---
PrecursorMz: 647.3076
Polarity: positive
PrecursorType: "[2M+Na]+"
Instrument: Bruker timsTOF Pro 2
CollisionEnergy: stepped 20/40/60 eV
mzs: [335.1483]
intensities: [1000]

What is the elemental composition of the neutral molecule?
C17H20N4O2
